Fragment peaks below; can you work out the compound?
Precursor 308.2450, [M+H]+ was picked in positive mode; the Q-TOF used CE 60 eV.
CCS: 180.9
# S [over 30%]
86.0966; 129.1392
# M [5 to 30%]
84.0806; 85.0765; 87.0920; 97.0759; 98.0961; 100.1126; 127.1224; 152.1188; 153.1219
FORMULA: C16H29N5O
SMILES: CCCN1CCN(C(=O)Nc2c(C)nn(C(C)C)c2C)CC1
